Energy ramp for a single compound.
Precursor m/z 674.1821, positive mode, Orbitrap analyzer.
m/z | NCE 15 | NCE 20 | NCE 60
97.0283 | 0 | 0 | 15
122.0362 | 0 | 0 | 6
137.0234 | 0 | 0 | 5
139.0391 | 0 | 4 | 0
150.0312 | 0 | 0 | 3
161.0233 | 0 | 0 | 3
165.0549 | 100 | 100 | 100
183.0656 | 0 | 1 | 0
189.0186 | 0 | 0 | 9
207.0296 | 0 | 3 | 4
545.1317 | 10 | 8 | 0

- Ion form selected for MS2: [M+NH4]+
- What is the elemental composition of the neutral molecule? C30H28N2O15
- Which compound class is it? Nucleosides, nucleotides, and analogues > Pyrimidine nucleosides
- Which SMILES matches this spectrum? C=C(Oc1cc(C(=O)OCC2OC(n3ccc(=O)[nH]c3=O)C(OC(C)=O)C2OC(=O)c2c(C)cc(O)cc2OC)ccc1O)C(=O)O
